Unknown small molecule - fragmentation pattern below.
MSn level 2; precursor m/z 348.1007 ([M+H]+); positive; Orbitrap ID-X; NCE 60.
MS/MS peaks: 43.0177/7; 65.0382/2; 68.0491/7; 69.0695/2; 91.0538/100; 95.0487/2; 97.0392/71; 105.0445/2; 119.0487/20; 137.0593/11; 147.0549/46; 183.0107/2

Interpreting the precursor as [M+H]+ gives M = 348.1007 - 1.0073, i.e. 347.0934 Da.
44 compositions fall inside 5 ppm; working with C16H17N3O4S (-1.6 ppm; RDBE 10).
Working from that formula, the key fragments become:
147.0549 C8H7N2O+, loss of C8H11NO3S
119.0487 C8H7O+, loss of C8H11N3O3S
97.0392 C4H5N2O+, loss of C12H13NO3S
91.0538 C7H7+, loss of C9H11N3O4S
43.0177 C2H3O+, loss of C14H15N3O3S
Pieces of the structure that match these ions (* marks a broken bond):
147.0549 *CCC(C*)Oc1ncccn1
119.0487 *c1ccc(C(C)=O)cc1
97.0392 *Oc1ncccn1
So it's CC(=O)c1ccc(S(=O)(=O)N2CCC(Oc3ncccn3)C2)cc1, which fits C16H17N3O4S.
